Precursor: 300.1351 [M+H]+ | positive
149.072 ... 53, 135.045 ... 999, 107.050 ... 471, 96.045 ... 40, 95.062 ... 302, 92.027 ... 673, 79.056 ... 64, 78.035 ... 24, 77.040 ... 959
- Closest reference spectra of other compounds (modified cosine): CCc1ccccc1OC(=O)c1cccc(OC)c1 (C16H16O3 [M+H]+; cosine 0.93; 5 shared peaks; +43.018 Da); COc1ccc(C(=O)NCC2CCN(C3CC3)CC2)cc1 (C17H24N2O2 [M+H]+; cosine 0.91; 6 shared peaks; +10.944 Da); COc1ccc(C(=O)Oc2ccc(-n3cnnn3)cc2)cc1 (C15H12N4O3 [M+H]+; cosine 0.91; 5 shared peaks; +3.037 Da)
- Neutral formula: C16H17N3O3
- Substructures: amide, methoxy, benzene ring, pyridine
- SMILES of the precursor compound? COc1ccc(C(=O)NCCC(=O)Nc2cccnc2)cc1
- MS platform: Bruker timsTOF Pro 2
- CE: 60 eV
- CCS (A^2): 177.3
